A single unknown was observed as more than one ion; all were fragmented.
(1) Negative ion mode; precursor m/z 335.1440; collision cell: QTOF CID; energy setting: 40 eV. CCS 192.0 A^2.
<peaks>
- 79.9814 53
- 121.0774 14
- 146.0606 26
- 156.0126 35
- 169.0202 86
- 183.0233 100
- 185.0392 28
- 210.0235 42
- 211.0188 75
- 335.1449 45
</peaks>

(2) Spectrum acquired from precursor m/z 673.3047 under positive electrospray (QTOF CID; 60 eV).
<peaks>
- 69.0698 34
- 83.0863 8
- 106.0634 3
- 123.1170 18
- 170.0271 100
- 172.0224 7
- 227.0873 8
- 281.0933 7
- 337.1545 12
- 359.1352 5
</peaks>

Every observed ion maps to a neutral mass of 336.1513 from 335.1440 as [M-H]-, 336.1487 from 673.3047 as [2M+H]+.
Formula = C17H24N2O3S
Fragments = from the [M-H]- precursor, 210.0235 C9H8NO3S-, 183.0233 C7H7N2O2S-, 169.0202 C7H7NO2S-, 156.0126 C6H6NO2S-, 79.9814 H2NO2S-
Smiles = CC(C)=CC1C(C(=O)NCc2cccc(S(N)(=O)=O)c2)C1(C)C
